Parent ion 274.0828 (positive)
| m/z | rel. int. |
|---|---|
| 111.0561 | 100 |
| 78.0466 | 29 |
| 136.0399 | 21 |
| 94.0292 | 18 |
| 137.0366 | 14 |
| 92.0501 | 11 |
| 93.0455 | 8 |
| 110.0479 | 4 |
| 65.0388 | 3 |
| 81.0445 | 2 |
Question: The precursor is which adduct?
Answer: [M+H]+
Question: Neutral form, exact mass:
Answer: 273.0750
Question: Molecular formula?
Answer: C13H11N3O4
Question: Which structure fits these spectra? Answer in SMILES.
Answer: O=C(Cc1ccccc1[N+](=O)[O-])Nc1ncccc1O
Question: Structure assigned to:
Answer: N-(3-hydroxypyridin-2-yl)-2-(2-nitrophenyl)acetamide
Question: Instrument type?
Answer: Bruker timsTOF Pro 2
Question: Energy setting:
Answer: 40 eV
Question: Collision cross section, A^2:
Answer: 158.3
